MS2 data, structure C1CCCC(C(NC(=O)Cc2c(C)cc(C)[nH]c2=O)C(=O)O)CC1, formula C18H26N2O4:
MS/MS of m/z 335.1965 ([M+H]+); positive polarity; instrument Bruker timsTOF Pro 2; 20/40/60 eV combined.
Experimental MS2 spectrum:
<93.058, 4>[C6H7N+] <108.082, 11>[C7H10N+] <126.128, 6>[C8H16N+] <136.076, 100>[C8H10NO+] <164.071, 65>[C9H10NO2+] <172.134, 4>[C9H18NO2+] <335.197, 4>[C18H27N2O4+]
Collision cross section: 186.1
